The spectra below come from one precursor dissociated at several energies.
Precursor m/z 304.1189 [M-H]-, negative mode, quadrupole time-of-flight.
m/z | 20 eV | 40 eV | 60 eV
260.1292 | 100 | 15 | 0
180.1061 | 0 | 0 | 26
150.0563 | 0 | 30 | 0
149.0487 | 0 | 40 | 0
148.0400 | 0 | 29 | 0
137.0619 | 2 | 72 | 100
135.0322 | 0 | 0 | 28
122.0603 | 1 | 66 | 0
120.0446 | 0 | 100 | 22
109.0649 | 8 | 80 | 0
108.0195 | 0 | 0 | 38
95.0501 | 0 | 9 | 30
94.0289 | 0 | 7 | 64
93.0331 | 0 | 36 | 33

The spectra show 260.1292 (C15H18NO3-) as the strongest signal at low energy, with 137.0619 (C8H9O2-) taking its place at high energy.
Peak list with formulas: 260.1292 C15H18NO3-, 180.1061 C10H14NO2-, 150.0563 C8H8NO2-, 149.0487 C8H7NO2-, 148.0400 C8H6NO2-, 137.0619 C8H9O2-, 135.0322 C7H5NO2-, 122.0603 C7H8NO-. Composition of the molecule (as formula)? C16H19NO5. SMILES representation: c12occc1C(C(=O)O)N(C(=O)C1OCC3CCCC31)CC2.
